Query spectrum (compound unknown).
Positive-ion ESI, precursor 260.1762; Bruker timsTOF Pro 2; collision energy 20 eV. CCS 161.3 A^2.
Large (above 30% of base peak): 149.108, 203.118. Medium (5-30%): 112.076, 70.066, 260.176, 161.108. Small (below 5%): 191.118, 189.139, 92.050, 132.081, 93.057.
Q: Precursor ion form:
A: [M+H]+
Q: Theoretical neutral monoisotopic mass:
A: 259.1685
Q: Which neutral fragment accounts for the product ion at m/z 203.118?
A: C3H7N
Q: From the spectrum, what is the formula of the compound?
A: C15H21N3O
Q: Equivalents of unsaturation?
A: 7
Q: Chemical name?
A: N-cyclopropyl-3-(cyclopropylamino)-N-[(pyridin-2-yl)methyl]propanamide
Q: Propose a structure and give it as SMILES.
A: O=C(CCNC1CC1)N(Cc1ccccn1)C1CC1
